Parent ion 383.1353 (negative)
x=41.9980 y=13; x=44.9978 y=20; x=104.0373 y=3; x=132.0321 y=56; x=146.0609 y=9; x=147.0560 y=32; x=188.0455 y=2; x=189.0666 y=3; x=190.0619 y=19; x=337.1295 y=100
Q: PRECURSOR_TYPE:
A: [M+HCOO]-
Q: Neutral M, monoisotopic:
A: 338.1379
Q: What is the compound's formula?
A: C18H18N4O3
Q: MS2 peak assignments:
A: 337.1295 C18H17N4O3-; 190.0619 C9H8N3O2-; 147.0560 C8H7N2O-; 132.0321 C7H4N2O-; 41.9980 CNO-
Q: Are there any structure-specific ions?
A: 41.9980 = cyanate
Q: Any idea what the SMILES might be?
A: COc1ccn2ncc(C(=O)NC(Cc3ccccc3)C(N)=O)c2c1
Q: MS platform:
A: Orbitrap ID-X
Q: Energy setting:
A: stepped or merged NCE 15/20/60
